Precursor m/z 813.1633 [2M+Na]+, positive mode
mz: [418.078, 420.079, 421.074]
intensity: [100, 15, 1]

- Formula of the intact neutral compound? C19H17N5OS2
- MS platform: Bruker timsTOF Pro 2
- CE: 20/40/60 eV combined
- CCS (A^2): 285.8
